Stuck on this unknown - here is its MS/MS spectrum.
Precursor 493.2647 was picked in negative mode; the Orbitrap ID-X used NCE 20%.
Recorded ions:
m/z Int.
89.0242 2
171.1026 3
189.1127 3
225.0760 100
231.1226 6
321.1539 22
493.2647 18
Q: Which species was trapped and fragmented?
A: [M-H]-
Q: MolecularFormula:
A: C23H42O11
Q: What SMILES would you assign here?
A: C(O)C1OC(OC(CC(O)CC(=O)OC(CC(O)CC(=O)O)C(C)CC)C(C)CC)C(O)C1O
